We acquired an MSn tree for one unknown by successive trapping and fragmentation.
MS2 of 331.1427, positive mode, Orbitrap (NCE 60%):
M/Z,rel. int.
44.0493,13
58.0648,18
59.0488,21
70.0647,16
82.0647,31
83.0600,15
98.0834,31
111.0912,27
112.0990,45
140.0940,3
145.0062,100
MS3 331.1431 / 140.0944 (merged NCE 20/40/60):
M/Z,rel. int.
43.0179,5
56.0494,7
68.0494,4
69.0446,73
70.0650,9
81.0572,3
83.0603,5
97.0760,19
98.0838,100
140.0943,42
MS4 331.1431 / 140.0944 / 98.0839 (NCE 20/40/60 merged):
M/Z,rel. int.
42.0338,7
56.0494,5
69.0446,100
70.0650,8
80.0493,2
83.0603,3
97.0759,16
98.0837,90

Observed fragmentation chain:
C13H23N4O4S+, minus C6H11N2O3S gives C7H12N2O+, minus C2H2O gives C5H10N2+
- Precursor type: [M+H]+
- Based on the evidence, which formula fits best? C13H22N4O4S
- Structure, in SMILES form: c1(S(=O)(=O)N2CCCN(C(=O)COCC)CC2)cnn(C)c1
